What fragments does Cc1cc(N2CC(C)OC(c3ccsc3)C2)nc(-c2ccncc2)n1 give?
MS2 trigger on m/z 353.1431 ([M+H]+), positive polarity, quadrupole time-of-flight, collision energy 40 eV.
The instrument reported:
- STRONG, over 30%: 227.130 [C13H15N4+]	353.144 [C19H21N4OS+]
- MEDIUM, 5 to 30%: 172.087 [C10H10N3+]	199.099 [C11H11N4+]	200.116
- WEAK, up to 5%: 106.066	170.071 [C10H8N3+]	171.079	186.090	187.098 [C10H11N4+]	243.124 [C13H15N4O+]	295.101 [C16H15N4S+]
